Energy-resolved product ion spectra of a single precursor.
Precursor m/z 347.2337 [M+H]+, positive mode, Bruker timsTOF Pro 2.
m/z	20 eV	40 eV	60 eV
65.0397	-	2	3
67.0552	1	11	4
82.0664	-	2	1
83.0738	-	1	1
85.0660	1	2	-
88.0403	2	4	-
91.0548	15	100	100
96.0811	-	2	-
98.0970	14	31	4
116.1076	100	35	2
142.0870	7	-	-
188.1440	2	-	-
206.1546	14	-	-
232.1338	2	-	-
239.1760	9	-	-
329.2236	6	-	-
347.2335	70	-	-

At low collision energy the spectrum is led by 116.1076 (C6H14NO+); at high energy, 91.0548 (C7H7+) takes over.
1. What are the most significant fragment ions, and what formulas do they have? 206.1546 C13H20NO+; 116.1076 C6H14NO+; 98.0970 C6H12N+; 91.0548 C7H7+; 67.0552 C5H7+
2. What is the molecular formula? C20H30N2O3
3. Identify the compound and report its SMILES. CC1(C)C(NC(=O)N(C)CC2CC(O)C2)CC1OCc1ccccc1
